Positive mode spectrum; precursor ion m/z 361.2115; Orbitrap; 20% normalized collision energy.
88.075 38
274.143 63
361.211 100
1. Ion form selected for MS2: [M+H]+
2. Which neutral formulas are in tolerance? C17H32ClF3O2 (-0.2 ppm), C16H32F3O3P (+0.3 ppm), C10H26F2N8O4 (-0.8 ppm), C20H28N2O4 (-1.9 ppm), C11H27F3N8S (+3.0 ppm); 20 CHNOPSFCl formulas within 5 ppm
3. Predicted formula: C20H28N2O4
4. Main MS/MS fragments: 274.143 C16H20NO3+; 88.075 C4H10NO+
5. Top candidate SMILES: O=C(NCC1(N2CCOCC2)CCCCC1)C1COc2ccccc2O1
